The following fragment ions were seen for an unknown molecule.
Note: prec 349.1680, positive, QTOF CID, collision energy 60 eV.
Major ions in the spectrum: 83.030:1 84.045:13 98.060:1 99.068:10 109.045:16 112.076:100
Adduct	[M+H]+
Formula	C17H21FN4O3
Smiles	C(NC(=O)CN1CCOC(C)C1c1nc(C)no1)c1ccc(F)cc1
